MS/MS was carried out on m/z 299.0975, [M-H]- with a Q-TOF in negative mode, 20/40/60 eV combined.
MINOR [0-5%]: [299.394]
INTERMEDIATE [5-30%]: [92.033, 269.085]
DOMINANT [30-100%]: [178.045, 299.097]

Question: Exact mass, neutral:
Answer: 300.1045
Question: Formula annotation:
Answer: C15H16N4OS
Question: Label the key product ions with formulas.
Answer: 269.085 C14H13N4S-, 178.045 C8H8N3S-
Question: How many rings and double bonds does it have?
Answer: 10
Question: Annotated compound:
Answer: {6-[({2-ethylthieno[2,3-d]pyrimidin-4-yl}amino)methyl]pyridin-2-yl}methanol
Question: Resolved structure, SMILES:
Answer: CCc1nc(NCc2cccc(CO)n2)c2ccsc2n1
